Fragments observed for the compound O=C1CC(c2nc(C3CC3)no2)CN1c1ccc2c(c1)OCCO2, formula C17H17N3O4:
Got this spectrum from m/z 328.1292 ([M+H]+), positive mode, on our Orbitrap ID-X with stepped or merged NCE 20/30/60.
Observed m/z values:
m/z	328.1288	164.0705	244.0607	216.0658	218.0814	177.0421	188.0706	162.0548	136.0517	190.0862	160.0391	68.0493
height	999	765	476	298	272	223	101	87	78	66	64	58
